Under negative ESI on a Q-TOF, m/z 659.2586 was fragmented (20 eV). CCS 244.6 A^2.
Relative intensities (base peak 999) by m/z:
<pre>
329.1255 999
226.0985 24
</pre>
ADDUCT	[2M-H]-
FORMULA	C16H18N4O4
GROUPS	carboxylic acid; amide; methoxy; benzene ring; pyrrolidine
SMILES	COCC1(C(=O)O)CCCN1C(=O)c1ccc(-n2cnnc2)cc1
